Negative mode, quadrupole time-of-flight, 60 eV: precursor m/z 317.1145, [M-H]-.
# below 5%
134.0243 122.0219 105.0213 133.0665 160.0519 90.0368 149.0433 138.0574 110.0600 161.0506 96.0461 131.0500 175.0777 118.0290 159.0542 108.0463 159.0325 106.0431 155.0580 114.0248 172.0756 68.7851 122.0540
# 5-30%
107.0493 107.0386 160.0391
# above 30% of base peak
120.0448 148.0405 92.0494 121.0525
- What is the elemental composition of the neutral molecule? C16H18N2O5
- Contained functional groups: carboxylic acid, amide, benzene ring
- What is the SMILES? Cc1cc(OCC(=O)O)ccc1NC(=O)Cc1c(C)noc1C
